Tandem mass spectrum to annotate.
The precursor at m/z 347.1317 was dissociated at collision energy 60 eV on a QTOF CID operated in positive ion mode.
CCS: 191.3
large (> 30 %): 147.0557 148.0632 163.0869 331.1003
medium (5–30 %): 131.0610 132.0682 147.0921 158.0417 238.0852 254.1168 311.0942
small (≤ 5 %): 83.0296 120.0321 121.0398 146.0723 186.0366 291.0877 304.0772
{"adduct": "[M+H]+", "precursor_ion": "C17H17F2N4O2+", "fragments": "331.1003 C16H13F2N4O2+; 311.0942 C16H12FN4O2+; 158.0417 C7H6F2NO+", "formula": "C17H16F2N4O2", "rdbe": "11", "smiles": "CC(C)c1ccc(-c2noc(-c3ccnc(OCC(F)F)c3)n2)cn1"}
